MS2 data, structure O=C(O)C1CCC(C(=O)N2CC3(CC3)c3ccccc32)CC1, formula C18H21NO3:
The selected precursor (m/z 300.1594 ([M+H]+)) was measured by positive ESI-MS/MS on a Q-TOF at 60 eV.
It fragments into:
146.097,5 <C10H12N+>; 144.082,6 <C10H10N+>; 131.073,14 <C9H9N+>; 130.066,18 <C9H8N+>; 129.070,4 <C10H9+>; 128.062,5 <C10H8+>; 118.065,18 <C8H8N+>; 117.058,24 <C8H7N+>
91.054,11 <C7H7+>; 81.070,100 <C6H9+>; 79.054,46 <C6H7+>; 77.039,12 <C6H5+>
